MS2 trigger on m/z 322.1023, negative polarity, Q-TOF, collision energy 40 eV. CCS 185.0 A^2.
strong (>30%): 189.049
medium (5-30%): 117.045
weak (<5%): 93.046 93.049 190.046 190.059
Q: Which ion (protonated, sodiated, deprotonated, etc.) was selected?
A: [M-H]-
Q: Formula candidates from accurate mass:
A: C13H20F2NO4P (-0.7 ppm), C18H17N3OS (+1.1 ppm), C10H16ClF2N7O (+7.1 ppm), C20H15F2NO (-8.0 ppm); 54 CHNOPSFCl formulas within 10 ppm
Q: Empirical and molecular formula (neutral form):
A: C18H17N3OS
Q: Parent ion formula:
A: C18H16N3OS-
Q: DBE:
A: 12
Q: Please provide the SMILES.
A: Cc1csc(-c2cccc(NC(=O)CCc3ccccn3)c2)n1
